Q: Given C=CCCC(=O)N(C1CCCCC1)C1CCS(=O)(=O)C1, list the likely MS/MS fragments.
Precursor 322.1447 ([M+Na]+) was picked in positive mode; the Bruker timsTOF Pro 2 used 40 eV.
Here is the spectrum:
# m/z	RA (%)	annotation
100.075	67	C5H10NO+
126.090	59
136.078	56
137.087	57
150.090	72	C9H12NO+
154.123	29	C9H16NO+
159.009	56
193.158	4	C13H21O+
194.097	17
194.153	39	C12H20NO+
206.156	66
322.144	100	C15H25NNaO3S+
Ion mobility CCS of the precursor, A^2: 177.7
